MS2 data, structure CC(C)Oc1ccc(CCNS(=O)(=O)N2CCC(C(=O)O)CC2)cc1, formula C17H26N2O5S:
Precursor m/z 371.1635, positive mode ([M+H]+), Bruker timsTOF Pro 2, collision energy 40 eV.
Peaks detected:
s [>30%]:
121.0650 [C8H9O+]
m [5-30%]:
93.0702 [C7H9+], 103.0546 [C8H7+]
w [<5%]:
77.0391 [C6H5+], 91.0546 [C7H7+], 163.1120 [C11H15O+]
CCS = 179.0
